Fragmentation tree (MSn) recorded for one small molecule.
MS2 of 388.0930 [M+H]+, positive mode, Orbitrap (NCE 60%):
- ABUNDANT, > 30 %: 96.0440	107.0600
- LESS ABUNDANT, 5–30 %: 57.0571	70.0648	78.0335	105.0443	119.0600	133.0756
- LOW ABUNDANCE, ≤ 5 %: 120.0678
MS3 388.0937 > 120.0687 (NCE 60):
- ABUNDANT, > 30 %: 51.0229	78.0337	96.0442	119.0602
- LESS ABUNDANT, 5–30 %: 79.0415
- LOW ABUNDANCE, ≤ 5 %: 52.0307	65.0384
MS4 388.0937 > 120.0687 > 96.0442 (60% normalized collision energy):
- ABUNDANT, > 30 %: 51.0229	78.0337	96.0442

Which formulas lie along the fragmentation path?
C16H17F3N3O3S+ -(C9H9F3NO3S)-> C7H8N2+
1. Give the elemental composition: C16H16F3N3O3S
2. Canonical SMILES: CN(C1CN(c2ccccn2)C1)S(=O)(=O)c1ccccc1OC(F)(F)F
